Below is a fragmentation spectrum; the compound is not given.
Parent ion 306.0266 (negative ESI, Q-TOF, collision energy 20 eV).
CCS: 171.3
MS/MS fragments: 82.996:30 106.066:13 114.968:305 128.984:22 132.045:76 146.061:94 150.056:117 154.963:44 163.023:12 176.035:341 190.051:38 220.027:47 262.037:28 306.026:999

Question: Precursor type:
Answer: [M-H]-
Question: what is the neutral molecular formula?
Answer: C14H13NO3S2
Question: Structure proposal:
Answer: Cc1cc(C(=O)O)ccc1NC(=O)CSc1cccs1
